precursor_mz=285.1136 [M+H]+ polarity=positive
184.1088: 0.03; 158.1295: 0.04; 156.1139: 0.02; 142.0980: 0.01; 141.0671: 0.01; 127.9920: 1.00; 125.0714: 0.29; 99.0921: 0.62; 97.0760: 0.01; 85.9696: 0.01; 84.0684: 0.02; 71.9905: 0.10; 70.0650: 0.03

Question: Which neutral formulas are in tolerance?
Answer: C18H12N4 (+0.4 ppm), C10H16N6O2S (+2.7 ppm), C7H14F2N6O4 (+6.6 ppm); 32 CHNOPSFCl formulas within 10 ppm
Question: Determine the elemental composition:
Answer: C10H16N6O2S
Question: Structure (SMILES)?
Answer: CNC(=O)CN1CCN(C(=O)Nc2cnns2)CC1
Question: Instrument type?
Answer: Bruker timsTOF Pro 2
Question: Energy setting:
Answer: 40 eV
Question: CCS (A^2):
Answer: 168.9
